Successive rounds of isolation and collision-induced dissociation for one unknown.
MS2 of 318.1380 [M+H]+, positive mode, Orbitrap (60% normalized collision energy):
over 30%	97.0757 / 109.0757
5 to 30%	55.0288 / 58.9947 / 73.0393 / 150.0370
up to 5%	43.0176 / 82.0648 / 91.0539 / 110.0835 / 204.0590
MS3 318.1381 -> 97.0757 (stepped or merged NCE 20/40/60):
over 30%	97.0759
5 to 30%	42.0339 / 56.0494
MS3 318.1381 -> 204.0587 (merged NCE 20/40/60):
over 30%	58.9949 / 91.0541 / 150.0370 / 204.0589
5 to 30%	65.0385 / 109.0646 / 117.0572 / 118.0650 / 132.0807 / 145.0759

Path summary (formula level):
C15H20N5OS+ -(C10H11N3OS)-> C5H9N2+
C15H20N5OS+ -(C5H10N2O)-> C10H10N3S+
Formula	C15H19N5OS
Smiles	C(=S)(NNC(=O)Cn1nc(C)cc1C)Nc1cccc(C)c1
